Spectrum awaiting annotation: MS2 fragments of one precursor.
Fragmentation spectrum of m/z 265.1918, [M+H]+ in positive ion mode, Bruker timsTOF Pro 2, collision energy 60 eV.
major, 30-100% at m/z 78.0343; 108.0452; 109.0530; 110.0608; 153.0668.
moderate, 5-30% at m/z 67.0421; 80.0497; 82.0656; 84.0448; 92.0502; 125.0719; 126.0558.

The [M+H]+ assignment implies a neutral mass of 265.1918 - 1.0073 = 264.1845 Da.
Searched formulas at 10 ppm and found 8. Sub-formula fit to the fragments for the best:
C8H24N8S +0.2 ppm, 8%
C15H24N2O2 +2.8 ppm, 100%
C10H25ClN6 +6.1 ppm, 39%
C8H21FN8O +8.7 ppm, 27%
The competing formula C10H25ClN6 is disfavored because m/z 110.0608, explained by C15H24N2O2 as C6H8NO+, is not a subformula ion of it.
Chosen: C15H24N2O2. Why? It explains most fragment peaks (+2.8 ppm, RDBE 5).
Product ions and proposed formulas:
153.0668 C7H9N2O2+, loss of C8H16
110.0608 C6H8NO+, loss of C9H17NO
109.0530 C6H7NO+, loss of C9H18NO
108.0452 C6H6NO+, loss of C9H19NO
78.0343 C5H4N+, loss of C10H21NO2
Candidate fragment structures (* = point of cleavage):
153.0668 *N(*)C(=O)c1ccn(C)c(=O)c1
110.0608 *c1ccn(C)c(=O)c1
109.0530 *c1ccn(C)c(=O)c1
108.0452 *c1ccn(C)c(=O)c1
What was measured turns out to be CCC(C)N(C(=O)c1ccn(C)c(=O)c1)C(C)CC, i.e. C15H24N2O2.
